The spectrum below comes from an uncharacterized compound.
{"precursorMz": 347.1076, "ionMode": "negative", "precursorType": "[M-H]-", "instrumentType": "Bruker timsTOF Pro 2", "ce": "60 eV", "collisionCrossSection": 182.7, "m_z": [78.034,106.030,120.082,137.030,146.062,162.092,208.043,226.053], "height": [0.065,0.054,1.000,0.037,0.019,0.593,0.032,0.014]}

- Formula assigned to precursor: C17H19N2O4S-
- Assigned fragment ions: 208.043 C10H10NO2S-; 162.092 C10H12NO-; 120.082 C8H10N-; 106.030 C6H4NO-; 78.034 C5H4N-
- Name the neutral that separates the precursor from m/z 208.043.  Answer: C7H9NO2
- Elemental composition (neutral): C17H20N2O4S
- What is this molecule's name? N-{4-[(4-methoxyphenyl)sulfamoyl]-3,5-dimethylphenyl}acetamide
- Proposed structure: COc1ccc(NS(=O)(=O)c2c(C)cc(NC(C)=O)cc2C)cc1
